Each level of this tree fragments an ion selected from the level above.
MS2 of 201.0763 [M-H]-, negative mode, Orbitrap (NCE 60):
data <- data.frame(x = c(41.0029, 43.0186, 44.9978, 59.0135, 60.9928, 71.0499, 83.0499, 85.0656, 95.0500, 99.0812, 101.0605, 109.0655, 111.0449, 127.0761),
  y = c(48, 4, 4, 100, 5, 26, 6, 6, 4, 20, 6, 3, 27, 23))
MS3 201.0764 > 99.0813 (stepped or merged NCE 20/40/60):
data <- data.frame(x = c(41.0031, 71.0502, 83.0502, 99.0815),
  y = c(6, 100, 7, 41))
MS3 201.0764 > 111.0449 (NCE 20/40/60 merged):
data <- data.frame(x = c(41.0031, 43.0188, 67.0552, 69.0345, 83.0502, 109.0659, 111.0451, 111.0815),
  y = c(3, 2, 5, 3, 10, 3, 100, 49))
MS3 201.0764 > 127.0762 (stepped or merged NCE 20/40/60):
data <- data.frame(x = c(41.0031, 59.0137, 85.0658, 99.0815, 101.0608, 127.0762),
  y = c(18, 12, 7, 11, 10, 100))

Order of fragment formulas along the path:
C9H13O5- -(C3H2O4)-> C6H11O-
C9H13O5- -(C3H6O3)-> C6H7O2-
C9H13O5- -(C2H2O3)-> C7H11O2-
Formula	C9H14O5
Class	Gamma butyrolactones
Smiles	CCC(C)(O)C1(C(=O)O)COC(=O)C1
